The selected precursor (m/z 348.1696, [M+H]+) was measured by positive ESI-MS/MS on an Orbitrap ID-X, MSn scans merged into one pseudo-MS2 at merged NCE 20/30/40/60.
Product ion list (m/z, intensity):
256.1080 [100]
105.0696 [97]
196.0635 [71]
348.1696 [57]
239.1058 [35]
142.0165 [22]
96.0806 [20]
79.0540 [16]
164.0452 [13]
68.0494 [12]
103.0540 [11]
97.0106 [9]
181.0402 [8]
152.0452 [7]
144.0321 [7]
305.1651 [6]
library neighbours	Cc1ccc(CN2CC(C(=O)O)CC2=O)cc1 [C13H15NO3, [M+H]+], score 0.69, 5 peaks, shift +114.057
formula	C21H21N3O2
fragments	256.1080 C14H14N3O2+, 196.0635 C12H8N2O+, 164.0452 C7H6N3O2+, 105.0696 C8H9+, 79.0540 C6H7+
smiles	Cc1ccccc1C1NC(=O)NC2=C1C(=O)N(CCc1ccccc1)C2
